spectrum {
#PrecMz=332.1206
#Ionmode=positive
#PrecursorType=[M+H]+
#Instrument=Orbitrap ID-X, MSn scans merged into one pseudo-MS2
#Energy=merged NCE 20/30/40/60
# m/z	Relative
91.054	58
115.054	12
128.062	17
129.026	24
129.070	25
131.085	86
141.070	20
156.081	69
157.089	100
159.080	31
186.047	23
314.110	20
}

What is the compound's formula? C17H15F2N3O2
Assign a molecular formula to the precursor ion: C17H16F2N3O2+
Product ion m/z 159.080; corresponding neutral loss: C6H5F2N3O
Tentative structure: FC(F)c1cc(C(=O)N2CCC3(C2)OCc2ccccc23)ncn1
